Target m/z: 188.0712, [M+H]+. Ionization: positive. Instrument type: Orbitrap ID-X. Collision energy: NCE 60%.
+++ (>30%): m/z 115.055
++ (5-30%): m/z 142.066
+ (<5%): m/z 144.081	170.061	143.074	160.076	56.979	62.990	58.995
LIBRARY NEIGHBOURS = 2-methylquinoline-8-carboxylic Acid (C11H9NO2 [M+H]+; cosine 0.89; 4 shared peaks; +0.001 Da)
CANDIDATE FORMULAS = C6H12F3NS (-1.8 ppm), C8H10FNO3 (-2.9 ppm), C11H9NO2 (+3.2 ppm)
FORMULA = C11H9NO2
FRAGMENTS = 170.061 C11H8NO+, 160.076 C10H10NO+, 144.081 C10H10N+, 143.074 C10H9N+, 142.066 C10H8N+
GROUPS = carboxylic acid, benzene ring, pyridine
SMILES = Cc1c(C(=O)O)cnc2ccccc12
